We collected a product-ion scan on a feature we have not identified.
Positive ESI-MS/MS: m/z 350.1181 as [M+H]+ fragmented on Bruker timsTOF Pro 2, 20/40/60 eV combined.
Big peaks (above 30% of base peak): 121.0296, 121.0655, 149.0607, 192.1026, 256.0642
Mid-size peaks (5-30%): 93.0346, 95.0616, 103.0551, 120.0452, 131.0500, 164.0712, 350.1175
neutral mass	349.1096
precursor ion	C16H20N3O4S+
fragments	192.1026 C11H14NO2+; 149.0607 C9H9O2+; 121.0296 C7H5O2+
formula	C16H19N3O4S
rdbe	9
groups	amide, aniline nitrogen, sulfonamide, benzene ring, pyridine
name	2-ethoxy-N-{2-[(pyridin-2-yl)sulfamoyl]ethyl}benzamide
smiles	CCOc1ccccc1C(=O)NCCS(=O)(=O)Nc1ccccn1
